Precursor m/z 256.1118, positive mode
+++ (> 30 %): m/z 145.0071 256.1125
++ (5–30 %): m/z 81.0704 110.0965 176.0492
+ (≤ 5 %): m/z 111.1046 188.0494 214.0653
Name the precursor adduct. [M+H-CH3OH]+. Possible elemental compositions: C12H21N3O3S (+1.3 ppm), C15H17F4N (+3.6 ppm), C14H22ClNO3 (+6.7 ppm), C10H20F3N3OS (+9.8 ppm); 28 CHNOPSFCl formulas within 10 ppm. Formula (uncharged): C12H21N3O3S. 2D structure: COC1CCC(N(C)S(=O)(=O)c2cnn(C)c2)CC1. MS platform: Bruker timsTOF Pro 2. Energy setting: 20 eV. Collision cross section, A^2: 175.6.
